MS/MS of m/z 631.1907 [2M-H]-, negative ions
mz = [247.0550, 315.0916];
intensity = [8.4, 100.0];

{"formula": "C15H16N4O2S", "groups": "amide; lactam; thioether; benzene ring; imidazole", "name": "N-[1-(1H-imidazol-1-yl)propan-2-yl]-3-oxo-3,4-dihydro-2H-1,4-benzothiazine-6-carboxamide", "smiles": "CC(Cn1ccnc1)NC(=O)c1ccc2c(c1)NC(=O)CS2", "instrument": "Bruker timsTOF Pro 2", "collision_energy": "stepped 20/40/60 eV", "ccs": "264.4"}
